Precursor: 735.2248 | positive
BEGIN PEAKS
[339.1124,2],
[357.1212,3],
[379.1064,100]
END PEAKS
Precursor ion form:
[2M+Na]+
Empirical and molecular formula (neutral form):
C19H17FN2O4
PRECURSOR_FORMULA:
C38H34F2N4NaO8+
Assign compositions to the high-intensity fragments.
379.1064 C19H17FN2NaO4+
Which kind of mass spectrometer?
Bruker timsTOF Pro 2
Which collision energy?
stepped 20/40/60 eV
CCS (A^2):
249.7
